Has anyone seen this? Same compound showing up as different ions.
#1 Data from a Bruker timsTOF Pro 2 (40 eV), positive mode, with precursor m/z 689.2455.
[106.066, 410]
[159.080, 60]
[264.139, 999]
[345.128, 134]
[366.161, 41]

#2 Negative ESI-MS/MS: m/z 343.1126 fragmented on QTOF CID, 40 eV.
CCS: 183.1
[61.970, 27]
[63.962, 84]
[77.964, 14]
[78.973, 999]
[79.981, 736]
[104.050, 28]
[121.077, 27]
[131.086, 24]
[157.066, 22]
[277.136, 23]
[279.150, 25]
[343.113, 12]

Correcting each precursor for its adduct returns 344.1191 from 689.2455 as [2M+H]+; 344.1199 from 343.1126 as [M-H]-.
Write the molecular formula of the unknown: C18H20N2O3S. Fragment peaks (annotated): from the [M-H]- precursor, 79.981 H2NO2S-; 78.973 HNO2S-; 63.962 O2S-. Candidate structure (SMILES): Cc1cccc(C2CC2C(=O)Nc2ccc(CS(N)(=O)=O)cc2)c1. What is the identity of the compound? 2-(3-methylphenyl)-N-[4-(sulfamoylmethyl)phenyl]cyclopropane-1-carboxamide.
